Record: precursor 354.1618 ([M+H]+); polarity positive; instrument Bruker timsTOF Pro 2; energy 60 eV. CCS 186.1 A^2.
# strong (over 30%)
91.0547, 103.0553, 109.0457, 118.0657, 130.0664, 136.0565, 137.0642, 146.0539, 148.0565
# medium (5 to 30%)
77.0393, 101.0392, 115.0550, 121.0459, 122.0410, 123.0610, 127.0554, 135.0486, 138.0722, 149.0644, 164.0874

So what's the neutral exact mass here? 353.1540. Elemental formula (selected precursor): C20H21FN3O2+. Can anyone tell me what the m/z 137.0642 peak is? C8H8FN+. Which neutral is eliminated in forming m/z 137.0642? C12H13N2O2. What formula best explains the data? C20H20FN3O2. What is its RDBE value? 12. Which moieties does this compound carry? nitrile, urea, benzene ring, morpholine, aryl fluoride. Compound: N-[1-(3-cyanophenyl)ethyl]-2-(3-fluorophenyl)morpholine-4-carboxamide. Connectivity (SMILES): CC(NC(=O)N1CCOC(c2cccc(F)c2)C1)c1cccc(C#N)c1.
